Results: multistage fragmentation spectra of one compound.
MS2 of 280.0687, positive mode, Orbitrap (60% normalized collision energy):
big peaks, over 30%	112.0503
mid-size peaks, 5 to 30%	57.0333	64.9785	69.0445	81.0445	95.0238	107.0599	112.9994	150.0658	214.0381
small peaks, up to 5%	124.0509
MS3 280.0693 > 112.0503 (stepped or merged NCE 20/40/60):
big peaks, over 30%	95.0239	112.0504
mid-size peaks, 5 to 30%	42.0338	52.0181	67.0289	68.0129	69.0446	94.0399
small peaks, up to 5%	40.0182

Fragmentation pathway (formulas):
C8H15N3O6P+ -(C4H9O5P)-> C4H6N3O+
Question: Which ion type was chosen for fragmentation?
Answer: [M+H]+
Question: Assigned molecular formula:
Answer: C8H14N3O6P
Question: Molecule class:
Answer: Diazines / Pyrimidines and pyrimidine derivatives
Question: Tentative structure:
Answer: Nc1ccn(CC(CO)OCP(=O)(O)O)c(=O)n1
Question: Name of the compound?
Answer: Cidofovir
